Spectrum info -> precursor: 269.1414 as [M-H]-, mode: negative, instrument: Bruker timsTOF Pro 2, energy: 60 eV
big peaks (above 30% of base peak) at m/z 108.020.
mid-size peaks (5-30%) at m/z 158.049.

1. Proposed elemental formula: C15H18N4O
2. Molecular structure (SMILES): O=C(Nc1cc[nH]n1)c1cccc(CN2CCCC2)c1
3. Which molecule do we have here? N-(1H-pyrazol-3-yl)-3-[(pyrrolidin-1-yl)methyl]benzamide
